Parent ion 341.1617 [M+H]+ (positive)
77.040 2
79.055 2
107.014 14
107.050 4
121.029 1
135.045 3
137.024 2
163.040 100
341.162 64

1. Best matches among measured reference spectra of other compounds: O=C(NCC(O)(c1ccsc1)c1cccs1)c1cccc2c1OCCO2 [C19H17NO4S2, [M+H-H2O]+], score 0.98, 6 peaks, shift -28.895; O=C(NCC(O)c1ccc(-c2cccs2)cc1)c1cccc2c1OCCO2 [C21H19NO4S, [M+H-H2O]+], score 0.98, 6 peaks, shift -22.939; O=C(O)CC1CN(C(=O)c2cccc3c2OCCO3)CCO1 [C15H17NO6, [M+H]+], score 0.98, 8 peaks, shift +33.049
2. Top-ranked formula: C18H20N4O3
3. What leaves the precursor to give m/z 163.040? C9H14N4
4. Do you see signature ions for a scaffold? 77.040 = phenyl
5. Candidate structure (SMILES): O=C(c1cccc2c1OCCO2)N1CCCN(c2cccnn2)CC1
6. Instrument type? Bruker timsTOF Pro 2
7. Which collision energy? stepped 20/40/60 eV
8. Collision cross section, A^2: 173.3
